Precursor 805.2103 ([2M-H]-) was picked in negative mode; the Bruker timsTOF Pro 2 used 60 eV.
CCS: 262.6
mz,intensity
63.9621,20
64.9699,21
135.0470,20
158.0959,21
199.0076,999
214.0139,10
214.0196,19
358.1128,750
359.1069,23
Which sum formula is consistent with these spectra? C20H21NO6S. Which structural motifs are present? carboxylic acid; sulfonamide; benzene ring; piperidine. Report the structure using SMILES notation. c1(S(=O)(=O)N2CCC(C(=O)O)(c3ccccc3)CC2)ccc2c(c1)OCCO2.
